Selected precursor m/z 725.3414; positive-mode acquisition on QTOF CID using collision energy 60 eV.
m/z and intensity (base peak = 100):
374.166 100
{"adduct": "[2M+Na]+", "formula": "C18H23F2N3O2", "precursor_ion": "C36H46F4N6NaO4+"}
